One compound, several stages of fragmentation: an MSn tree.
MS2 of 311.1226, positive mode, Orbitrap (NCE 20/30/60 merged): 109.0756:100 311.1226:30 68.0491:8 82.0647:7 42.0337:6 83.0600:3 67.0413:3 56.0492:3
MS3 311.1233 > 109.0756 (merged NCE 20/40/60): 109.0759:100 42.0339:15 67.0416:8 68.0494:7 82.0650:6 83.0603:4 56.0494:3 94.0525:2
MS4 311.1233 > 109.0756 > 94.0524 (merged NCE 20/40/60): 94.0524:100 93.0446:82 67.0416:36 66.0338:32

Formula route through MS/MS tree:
C13H14F3N6+ -(C7H5F3N4)-> C6H9N2+ -(CH3)-> C5H6N2+
adduct	[M+H]+
formula	C13H13F3N6
smiles	c1(C(F)(F)F)cc2c(NCCc3cnn(C)c3)nccn2n1
